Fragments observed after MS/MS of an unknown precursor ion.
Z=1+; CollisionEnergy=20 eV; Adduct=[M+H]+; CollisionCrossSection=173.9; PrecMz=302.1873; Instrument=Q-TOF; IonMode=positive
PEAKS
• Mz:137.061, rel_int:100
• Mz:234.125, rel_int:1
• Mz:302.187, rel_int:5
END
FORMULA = C17H23N3O2
SMILES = COc1ccc(CNc2cnn(C3CCCC3)c2C)cc1O
